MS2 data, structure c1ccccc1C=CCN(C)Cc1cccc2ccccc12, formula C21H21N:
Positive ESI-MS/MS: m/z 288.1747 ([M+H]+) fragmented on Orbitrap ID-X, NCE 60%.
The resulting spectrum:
strong (>30%): 115.054 [C9H7+] 117.070 [C9H9+] 141.070 [C11H9+]
medium (5-30%): 91.054 [C7H7+]
weak (<5%): 57.070 70.065 [C4H8N+]
